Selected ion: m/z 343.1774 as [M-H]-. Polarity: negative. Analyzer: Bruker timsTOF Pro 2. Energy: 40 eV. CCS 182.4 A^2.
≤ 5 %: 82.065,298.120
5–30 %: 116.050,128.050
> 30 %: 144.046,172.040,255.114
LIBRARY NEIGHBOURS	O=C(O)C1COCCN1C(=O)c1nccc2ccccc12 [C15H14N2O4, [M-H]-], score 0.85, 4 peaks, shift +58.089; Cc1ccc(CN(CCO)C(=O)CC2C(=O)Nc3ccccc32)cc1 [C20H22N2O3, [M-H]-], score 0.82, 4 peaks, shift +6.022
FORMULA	C18H24N4O3
PRECURSOR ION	C18H23N4O3-
NEUTRAL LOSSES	C2H7N (dimethylamine or ethylamine) to 298.120
SMILES	CN(C)C(=O)NC1CCCN(C(=O)CC2C(=O)Nc3ccccc32)C1
